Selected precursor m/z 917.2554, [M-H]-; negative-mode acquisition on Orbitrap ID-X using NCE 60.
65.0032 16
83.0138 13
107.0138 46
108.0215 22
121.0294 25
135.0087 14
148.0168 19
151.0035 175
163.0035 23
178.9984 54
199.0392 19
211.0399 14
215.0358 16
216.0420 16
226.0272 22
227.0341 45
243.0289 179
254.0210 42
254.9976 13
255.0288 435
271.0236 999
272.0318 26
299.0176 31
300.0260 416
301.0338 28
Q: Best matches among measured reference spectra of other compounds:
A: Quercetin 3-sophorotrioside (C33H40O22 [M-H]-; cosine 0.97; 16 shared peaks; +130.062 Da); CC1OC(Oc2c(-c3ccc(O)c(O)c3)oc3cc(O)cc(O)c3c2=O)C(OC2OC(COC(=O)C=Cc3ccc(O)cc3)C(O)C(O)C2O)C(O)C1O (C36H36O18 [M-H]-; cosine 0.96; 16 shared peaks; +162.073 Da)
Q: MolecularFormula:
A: C39H50O25
Q: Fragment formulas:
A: 300.0260 C15H8O7-, 271.0236 C14H7O6-, 255.0288 C14H7O5-, 151.0035 C7H3O4-, 107.0138 C6H3O2-
Q: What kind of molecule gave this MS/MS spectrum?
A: Flavonoids / Flavonoid glycosides
Q: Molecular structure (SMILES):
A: CC1OC(OCC2OC(Oc3c(-c4ccc(O)c(O)c4)oc4cc(O)cc(O)c4c3=O)C(OC3OC(C)C(O)C(OC4OC(CO)C(O)C(O)C4O)C3O)C(O)C2O)C(O)C(O)C1O
Q: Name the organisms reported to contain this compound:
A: Monteverdia aquifolia
